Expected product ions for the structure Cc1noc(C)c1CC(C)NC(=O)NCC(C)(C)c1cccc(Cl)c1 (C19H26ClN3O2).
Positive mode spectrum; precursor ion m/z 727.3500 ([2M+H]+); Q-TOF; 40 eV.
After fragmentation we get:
          MZ    abundance   Annotation
======================================
    138.0925           13     C8H12NO+
    155.1188           36    C8H15N2O+
    167.0623            3    C10H12Cl+
    181.0987            2
    184.0896           42   C10H15ClN+
    364.1792          100 C19H27ClN3O2+
